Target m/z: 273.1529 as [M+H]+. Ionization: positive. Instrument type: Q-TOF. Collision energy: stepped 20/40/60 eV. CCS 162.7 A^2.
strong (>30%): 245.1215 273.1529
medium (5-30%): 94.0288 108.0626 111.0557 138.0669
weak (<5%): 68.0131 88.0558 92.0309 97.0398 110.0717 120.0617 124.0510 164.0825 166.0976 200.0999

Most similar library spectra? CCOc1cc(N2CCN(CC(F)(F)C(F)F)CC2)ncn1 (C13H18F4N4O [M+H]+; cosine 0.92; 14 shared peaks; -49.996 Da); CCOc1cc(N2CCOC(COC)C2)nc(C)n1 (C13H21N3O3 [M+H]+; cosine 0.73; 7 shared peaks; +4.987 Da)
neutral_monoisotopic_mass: 272.1449
Best-fit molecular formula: C12H18F2N4O
What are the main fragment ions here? 245.1215 C10H15F2N4O+, 164.0825 C8H10N3O+, 138.0669 C6H8N3O+, 124.0510 C5H6N3O+, 111.0557 C5H7N2O+, 108.0626 C4H8F2N+, 97.0398 C4H5N2O+, 94.0288 C5H4NO+
Identify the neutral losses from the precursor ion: C2H4 (ethylene) to 245.1215
Best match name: 4-[4-(2,2-difluoroethyl)piperazin-1-yl]-6-ethoxypyrimidine
Output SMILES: CCOc1cc(N2CCN(CC(F)F)CC2)ncn1
